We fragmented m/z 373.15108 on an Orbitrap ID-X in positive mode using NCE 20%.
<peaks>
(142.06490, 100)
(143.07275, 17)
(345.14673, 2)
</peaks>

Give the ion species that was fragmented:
[M+H]+
So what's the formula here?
C19H16N8O
Peak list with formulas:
143.07275 C10H9N+, 142.06490 C10H8N+
For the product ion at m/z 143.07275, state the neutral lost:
C9H8N7O
Give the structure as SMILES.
c1nn(CCO)cc1-c1cnc2nnn(Cc3ccc4ncccc4c3)c2n1
